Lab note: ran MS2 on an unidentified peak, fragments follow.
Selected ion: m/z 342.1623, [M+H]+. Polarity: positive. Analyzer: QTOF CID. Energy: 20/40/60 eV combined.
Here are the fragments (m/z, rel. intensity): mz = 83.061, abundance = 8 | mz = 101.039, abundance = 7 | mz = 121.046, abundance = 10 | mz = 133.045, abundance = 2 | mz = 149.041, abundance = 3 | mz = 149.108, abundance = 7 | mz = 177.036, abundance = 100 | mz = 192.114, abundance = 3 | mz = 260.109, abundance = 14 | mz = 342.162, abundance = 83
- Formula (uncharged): C19H20FN3O2
- Candidate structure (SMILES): c12ccc(F)cc1c(C)c(C(=O)N1CCCCC1c1ccnn1C)o2
